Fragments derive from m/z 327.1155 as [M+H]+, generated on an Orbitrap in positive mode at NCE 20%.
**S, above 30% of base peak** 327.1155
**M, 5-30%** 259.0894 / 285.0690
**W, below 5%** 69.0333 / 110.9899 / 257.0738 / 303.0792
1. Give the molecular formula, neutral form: C18H18N2O2S
2. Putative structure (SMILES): O=C(Nc1ccc2c(c1)CN(C(=O)C1CC1)CC2)c1cccs1
